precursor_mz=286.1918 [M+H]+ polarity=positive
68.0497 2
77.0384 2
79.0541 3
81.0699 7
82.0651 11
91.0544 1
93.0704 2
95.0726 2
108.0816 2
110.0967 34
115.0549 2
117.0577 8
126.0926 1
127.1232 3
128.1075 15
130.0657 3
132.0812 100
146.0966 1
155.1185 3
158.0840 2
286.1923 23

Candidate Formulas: C17H23N3O (+1.4 ppm), C14H24FN3O2 (-2.6 ppm), C7H24FN9S (-5.0 ppm), C12H23F4N3 (+6.0 ppm); 10 CHNOPSFCl formulas within 10 ppm
Formula: C17H23N3O
Fragments: 132.0812 C9H10N+, 110.0967 C7H12N+, 82.0651 C5H8N+
Groups: amide, tertiary amine, aniline nitrogen, benzene ring, piperidine
Smiles: O=C(NC1CN2CCC1CC2)C1CCNc2ccccc21
Instrument: Bruker timsTOF Pro 2
Collision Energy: 40 eV
Ccs: 171.4
